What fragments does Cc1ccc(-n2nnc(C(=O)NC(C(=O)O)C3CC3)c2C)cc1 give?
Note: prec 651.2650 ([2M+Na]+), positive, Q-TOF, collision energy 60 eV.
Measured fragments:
productMz = { 153.0708, 178.0475, 196.0862, 239.0902, 240.0736, 241.0721, 242.0806, 337.1264 };
height = { 2, 3, 3, 83, 100, 3, 6, 22 };
assignment = ["", "", "", "C11H12N4NaO+", "", "C12H9N4O2+", "", "C16H18N4NaO3+"]
Ion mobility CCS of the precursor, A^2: 262.2
